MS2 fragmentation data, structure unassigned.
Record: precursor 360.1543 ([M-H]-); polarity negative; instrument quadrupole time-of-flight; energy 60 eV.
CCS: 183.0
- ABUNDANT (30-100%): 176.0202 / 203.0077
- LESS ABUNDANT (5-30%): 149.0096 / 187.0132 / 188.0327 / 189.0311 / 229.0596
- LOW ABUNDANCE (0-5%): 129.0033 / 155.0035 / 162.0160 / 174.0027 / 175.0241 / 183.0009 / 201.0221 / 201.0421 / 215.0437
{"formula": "C16H22F3N3O3", "smiles": "COc1cc(C(F)(F)F)ncc1NC(=O)N1CCOCC1CC(C)C"}
